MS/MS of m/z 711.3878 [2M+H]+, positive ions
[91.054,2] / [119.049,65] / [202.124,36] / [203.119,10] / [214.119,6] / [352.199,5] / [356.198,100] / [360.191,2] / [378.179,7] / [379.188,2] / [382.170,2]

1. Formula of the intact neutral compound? C20H25N3O3
2. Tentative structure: Cc1cccc(C(=O)N2CCCCC2c2nnc(C3CCOCC3)o2)c1
3. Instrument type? Bruker timsTOF Pro 2
4. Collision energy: 20/40/60 eV combined
5. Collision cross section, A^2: 277.2
